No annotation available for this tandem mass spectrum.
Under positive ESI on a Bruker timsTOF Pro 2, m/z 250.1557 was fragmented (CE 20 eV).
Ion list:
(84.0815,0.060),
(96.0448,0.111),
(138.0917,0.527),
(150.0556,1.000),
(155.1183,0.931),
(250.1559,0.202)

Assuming [M+H]+, what neutral mass results? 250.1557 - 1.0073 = 249.1484 Da.
10 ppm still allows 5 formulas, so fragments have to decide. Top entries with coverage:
C10H20FN3O3 -1.8 ppm, 38%
C13H19N3O2 +2.8 ppm, 100%
C11H24NO3P -3.8 ppm, 2%
C12H24ClNO2 -4.5 ppm, 2%
C8H20ClN7 +6.2 ppm, 2%
On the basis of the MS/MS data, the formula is C13H19N3O2 (+2.8 ppm; 6 rings and double bonds).
Fragment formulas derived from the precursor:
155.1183 C8H15N2O+, loss of C5H5NO
150.0556 C8H8NO2+, loss of C5H12N2
138.0917 C8H12NO+, loss of C5H8N2O
96.0448 C5H6NO+, loss of C8H14N2O
84.0815 C5H10N+, loss of C8H10N2O2; tetrahydropyridinium (piperidine type)
Fragment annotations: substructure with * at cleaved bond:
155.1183 *CCC(=O)N1CCCC(N)C1
150.0556 *C(=O)CCn1ccccc1=O
138.0917 *CCC(=O)N1CCCC(*)C1
96.0448 *n1ccccc1=O
Hence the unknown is NC1CCCN(C(=O)CCn2ccccc2=O)C1, corresponding to C13H19N3O2.
